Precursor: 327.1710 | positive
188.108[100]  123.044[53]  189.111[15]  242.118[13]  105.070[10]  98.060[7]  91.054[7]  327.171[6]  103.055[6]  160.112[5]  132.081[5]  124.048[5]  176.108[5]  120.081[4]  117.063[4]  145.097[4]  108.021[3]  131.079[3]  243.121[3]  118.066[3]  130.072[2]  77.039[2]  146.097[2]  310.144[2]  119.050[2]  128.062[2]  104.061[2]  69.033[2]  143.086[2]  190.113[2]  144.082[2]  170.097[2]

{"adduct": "[M+H]+", "neutral_mass": "326.1630", "formula": "C19H22N2O3", "rdbe": "10", "smiles": "CCc1occc1C(=O)NCc1ccc(CN2CCCC2=O)cc1", "name": "2-ethyl-N-({4-[(2-oxopyrrolidin-1-yl)methyl]phenyl}methyl)furan-3-carboxamide", "instrument": "Bruker timsTOF Pro 2", "collision_energy": "20/40/60 eV combined", "ccs": "175.2"}
